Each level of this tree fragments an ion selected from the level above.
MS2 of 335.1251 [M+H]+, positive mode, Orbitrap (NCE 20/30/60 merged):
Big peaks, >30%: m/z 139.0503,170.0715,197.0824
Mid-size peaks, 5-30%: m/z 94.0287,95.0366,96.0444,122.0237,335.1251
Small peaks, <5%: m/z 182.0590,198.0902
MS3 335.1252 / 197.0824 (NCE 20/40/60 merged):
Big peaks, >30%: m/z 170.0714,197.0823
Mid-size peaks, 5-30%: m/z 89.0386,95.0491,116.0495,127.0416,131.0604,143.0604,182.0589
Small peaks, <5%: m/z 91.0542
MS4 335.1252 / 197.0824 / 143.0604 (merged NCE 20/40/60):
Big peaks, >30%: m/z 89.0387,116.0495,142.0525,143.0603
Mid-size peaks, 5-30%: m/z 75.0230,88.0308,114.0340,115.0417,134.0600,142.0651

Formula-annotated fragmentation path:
C17H15N6O2+, minus C6H6N2O2 gives C11H9N4+, minus C2H2N2 gives C9H7N2+
What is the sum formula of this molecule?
C17H14N6O2
Top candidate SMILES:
Cn1nc(-c2ccccc2)c2c(NC(=O)c3cncc(O)c3)[nH]nc21
